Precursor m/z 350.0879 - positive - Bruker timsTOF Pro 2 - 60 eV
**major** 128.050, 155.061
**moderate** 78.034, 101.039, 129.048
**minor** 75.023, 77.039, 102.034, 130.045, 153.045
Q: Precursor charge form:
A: [M+H]+
Q: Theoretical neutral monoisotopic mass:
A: 349.0797
Q: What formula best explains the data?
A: C18H12FN5S
Q: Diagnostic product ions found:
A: 77.039 = phenyl
Q: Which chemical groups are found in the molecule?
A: nitrile, thioether, benzene ring, pyridine, aryl fluoride
Q: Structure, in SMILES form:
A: N#Cc1c(CSc2nnc(-c3ccccc3F)[nH]2)cn2ccccc12
